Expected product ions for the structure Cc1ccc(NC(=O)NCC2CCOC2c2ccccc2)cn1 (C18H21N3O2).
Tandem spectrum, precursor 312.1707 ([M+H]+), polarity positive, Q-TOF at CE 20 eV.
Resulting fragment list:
109.077 [26]
135.056 [999]
143.086 [28]
152.083 [55]
164.082 [213]
312.172 [899]
